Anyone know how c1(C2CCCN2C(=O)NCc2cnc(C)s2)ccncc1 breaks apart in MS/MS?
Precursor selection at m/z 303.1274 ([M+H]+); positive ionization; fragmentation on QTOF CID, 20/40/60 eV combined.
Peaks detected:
High: 80.0496 147.0923 155.0281 303.1281. Mid: 70.0653 112.0219 149.1076.
CCS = 170.4
